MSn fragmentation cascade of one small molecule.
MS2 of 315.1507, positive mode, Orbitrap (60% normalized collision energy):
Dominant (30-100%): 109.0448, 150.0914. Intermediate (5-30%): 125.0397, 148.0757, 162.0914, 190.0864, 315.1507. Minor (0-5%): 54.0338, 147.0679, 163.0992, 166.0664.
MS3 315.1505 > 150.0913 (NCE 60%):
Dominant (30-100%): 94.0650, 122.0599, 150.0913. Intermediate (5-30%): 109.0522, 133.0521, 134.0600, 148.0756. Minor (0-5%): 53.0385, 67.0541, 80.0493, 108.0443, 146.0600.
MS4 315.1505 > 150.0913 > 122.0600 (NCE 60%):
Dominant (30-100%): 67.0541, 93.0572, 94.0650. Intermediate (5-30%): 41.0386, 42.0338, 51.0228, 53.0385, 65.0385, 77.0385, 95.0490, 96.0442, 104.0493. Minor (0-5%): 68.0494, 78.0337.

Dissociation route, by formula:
C18H20FN2O2+ -(C9H8FNO)-> C9H12NO+ -(C2H4)-> C7H8NO+
Identify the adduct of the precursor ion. [M+H]+. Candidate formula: C18H19FN2O2. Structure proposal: O=C(COc1ccnc2c1CCCC2)NCc1ccccc1F.
